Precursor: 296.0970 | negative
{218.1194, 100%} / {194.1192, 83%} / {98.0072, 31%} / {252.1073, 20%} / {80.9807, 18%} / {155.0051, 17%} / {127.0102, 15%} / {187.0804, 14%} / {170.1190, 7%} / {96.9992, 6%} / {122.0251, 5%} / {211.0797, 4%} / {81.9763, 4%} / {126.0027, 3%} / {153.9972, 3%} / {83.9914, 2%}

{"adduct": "[M-H]-", "candidate_formulas": "C14H19NO4S (+2.7 ppm), C11H18ClF2N3O2 (-4.3 ppm), C9H17F2N5O2S (-9.5 ppm); 29 CHNOPSFCl formulas within 10 ppm", "formula": "C14H19NO4S", "groups": "carboxylic acid, amide, thiophene", "smiles": "CC1CCCCC1OCC(=O)Nc1cc(C(=O)O)cs1", "instrument": "Bruker timsTOF Pro 2", "collision_energy": "40 eV"}
